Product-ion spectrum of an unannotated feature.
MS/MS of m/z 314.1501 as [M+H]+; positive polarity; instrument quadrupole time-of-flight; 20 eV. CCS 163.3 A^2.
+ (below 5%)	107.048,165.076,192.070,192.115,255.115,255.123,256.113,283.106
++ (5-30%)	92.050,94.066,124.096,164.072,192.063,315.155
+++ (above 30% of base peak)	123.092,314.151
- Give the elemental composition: C17H19N3O3
- Functional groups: amide, benzene ring, pyridine
- Top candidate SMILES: CN(Cc1cccnc1)C(=O)CNC(=O)COc1ccccc1
- Identify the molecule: N-({methyl[(pyridin-3-yl)methyl]carbamoyl}methyl)-2-phenoxyacetamide
